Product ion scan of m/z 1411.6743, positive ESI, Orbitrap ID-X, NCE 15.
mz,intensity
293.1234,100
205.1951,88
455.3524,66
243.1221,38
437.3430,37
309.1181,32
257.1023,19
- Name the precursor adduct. [M+H]+
- Predicted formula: C66H106O32
- From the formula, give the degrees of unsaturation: 14
- What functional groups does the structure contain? carboxylic acid; ester; alcohol; glycoside
- Report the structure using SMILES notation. C12=CCC3C4(C)CCC(OC5OC(C(=O)O)C(O)C(O)C5OC5OC(CO)C(O)C(OC6OC(C)C(O)C(O)C6O)C5O)C(C)(CO)C4CCC3(C)C1(C)CCC1(C(=O)OC3OC(CO)C(O)C(O)C3OC3OC(C)C(OC4OC(C)C(O)C(O)C4O)C(O)C3O)CCC(C)(C)CC21
